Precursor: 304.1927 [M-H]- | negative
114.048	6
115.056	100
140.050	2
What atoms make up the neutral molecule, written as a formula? C18H27NO3. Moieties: amide; alcohol; benzene ring. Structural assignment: CC(C)CCC(C)(O)CNC(=O)C1(O)Cc2ccccc2C1. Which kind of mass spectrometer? Bruker timsTOF Pro 2. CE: 60 eV. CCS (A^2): 180.5.
